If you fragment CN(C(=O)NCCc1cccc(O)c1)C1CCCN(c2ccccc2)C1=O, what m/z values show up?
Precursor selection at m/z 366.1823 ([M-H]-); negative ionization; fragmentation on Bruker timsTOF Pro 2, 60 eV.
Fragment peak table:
S >30% | 92.051; 107.051; 111.020; 162.056; 231.078
M 5-30% | 119.050; 125.036; 246.124
W <5% | 84.046
CCS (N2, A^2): 195.8
